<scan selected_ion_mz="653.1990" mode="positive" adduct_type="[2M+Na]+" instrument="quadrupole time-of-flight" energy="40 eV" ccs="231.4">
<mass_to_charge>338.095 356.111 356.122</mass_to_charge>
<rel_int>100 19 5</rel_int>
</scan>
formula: C16H17N3O2S
rdbe: 10
